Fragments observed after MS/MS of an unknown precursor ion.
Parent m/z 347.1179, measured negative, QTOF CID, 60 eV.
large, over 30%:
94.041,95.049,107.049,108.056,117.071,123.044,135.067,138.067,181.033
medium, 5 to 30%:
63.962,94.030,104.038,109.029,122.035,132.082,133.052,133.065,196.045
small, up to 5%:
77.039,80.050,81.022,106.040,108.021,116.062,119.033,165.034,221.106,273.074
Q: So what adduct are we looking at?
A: [M-H]-
Q: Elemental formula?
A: C16H20N4O3S
Q: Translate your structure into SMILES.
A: c1(C2CN(S(=O)(=O)c3ccc(C4CC4)cc3)CC2OC)c[nH]nn1
